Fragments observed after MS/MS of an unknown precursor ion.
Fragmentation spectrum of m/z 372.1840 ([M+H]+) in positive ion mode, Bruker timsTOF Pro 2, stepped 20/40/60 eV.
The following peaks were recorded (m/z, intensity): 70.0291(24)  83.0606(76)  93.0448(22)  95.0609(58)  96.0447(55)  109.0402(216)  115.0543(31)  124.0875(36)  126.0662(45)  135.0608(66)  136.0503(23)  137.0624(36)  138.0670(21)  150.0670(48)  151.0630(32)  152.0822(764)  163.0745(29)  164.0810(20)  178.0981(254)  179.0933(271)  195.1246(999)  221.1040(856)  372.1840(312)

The [M+H]+ assignment implies a neutral mass of 372.1840 - 1.0073 = 371.1767 Da.
Accurate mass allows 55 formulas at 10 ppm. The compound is C19H22FN5O2 (+2.6 ppm, 11 rings plus double bonds).
Annotated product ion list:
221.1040 C10H13N4O2+, loss of C9H10FN
179.0933 C8H11N4O+, loss of C11H12FNO
152.0822 C7H10N3O+, loss of C12H13FN2O
135.0608 C9H8F+, loss of C10H15N5O2
109.0402 C5H5N2O+, loss of C14H18FN3O
95.0609 C5H7N2+, loss of C14H16FN3O2
83.0606 C4H7N2+, loss of C15H16FN3O2
Observed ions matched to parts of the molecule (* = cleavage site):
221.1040 *C(=O)N1CCN(c2nccc(OC)n2)CC1
179.0933 *Oc1ccnc(N2CCN(*)CC2)n1
135.0608 *C1CC1c1ccc(F)cc1
109.0402 *c1nccc(OC)n1
Thus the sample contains N-[(1R,2S)-2-(4-fluorophenyl)cyclopropyl]-4-(4-methoxypyrimidin-2-yl)piperazine-1-carboxamide (C19H22FN5O2), drawn as COc1ccnc(N2CCN(C(=O)NC3CC3c3ccc(F)cc3)CC2)n1.
A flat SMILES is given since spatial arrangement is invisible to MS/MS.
